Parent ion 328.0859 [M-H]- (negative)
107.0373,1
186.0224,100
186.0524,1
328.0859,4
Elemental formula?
C14H19NO6S
Structure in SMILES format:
c1(OC)ccccc1S(=O)(=O)NCC1(C(=O)O)CCOCC1
Instrument:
Orbitrap ID-X
Collision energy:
NCE 30%
